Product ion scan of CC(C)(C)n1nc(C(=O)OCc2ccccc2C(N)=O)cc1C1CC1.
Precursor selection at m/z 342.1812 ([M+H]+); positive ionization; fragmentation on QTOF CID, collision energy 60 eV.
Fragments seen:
No.,mz,intensity,ion
1,77.039,5,C6H5+
2,89.039,10,C7H5+
3,91.055,6,C7H7+
4,106.066,3,C7H8N+
5,116.050,91,C8H6N+
6,134.061,100,C8H8NO+
7,135.056,8,C7H7N2O+
